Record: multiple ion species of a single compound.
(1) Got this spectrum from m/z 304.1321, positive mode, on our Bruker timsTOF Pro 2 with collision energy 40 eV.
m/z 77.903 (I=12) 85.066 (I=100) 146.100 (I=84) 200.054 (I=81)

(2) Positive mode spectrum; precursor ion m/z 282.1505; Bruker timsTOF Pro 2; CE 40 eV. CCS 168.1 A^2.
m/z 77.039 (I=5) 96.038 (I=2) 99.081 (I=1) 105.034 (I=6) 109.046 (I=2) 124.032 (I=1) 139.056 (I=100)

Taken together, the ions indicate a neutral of 281.1429 from 304.1321 as [M+Na]+; 281.1432 from 282.1505 as [M+H]+.
What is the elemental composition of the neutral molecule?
C15H20FNO3
Dominant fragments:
from the [M+H]+ precursor, 139.056 C8H8FO+
Annotation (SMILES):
COc1ccc(CNC(=O)C2CCCOC2C)cc1F
